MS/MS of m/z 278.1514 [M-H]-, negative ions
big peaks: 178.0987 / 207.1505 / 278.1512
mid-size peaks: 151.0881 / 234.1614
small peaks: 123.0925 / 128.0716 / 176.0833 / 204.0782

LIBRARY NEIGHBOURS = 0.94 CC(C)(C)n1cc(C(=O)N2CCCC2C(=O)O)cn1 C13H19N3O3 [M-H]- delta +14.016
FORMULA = C14H21N3O3
SMILES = CC(C)(C)n1cc(C(=O)N2CCCCC2C(=O)O)cn1
INSTRUMENT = Bruker timsTOF Pro 2
COLLISION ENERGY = stepped 20/40/60 eV
CCS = 171.8
